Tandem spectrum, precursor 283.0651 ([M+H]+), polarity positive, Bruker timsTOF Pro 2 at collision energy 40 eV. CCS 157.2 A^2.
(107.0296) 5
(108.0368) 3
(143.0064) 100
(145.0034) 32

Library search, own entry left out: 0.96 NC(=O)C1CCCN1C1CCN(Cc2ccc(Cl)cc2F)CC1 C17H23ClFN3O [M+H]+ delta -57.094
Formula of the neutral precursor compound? C13H12ClFN2O2
Formula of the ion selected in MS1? C13H13ClFN2O2+
Give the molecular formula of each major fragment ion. 143.0064 C7H5ClF+; 107.0296 C7H4F+
Which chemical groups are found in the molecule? amide, benzene ring, aryl fluoride, aryl chloride
Name: N-[(2-chloro-6-fluorophenyl)methyl]-N,3-dimethyl-1,2-oxazole-5-carboxamide
In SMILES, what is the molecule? Cc1cc(C(=O)N(C)Cc2c(F)cccc2Cl)on1
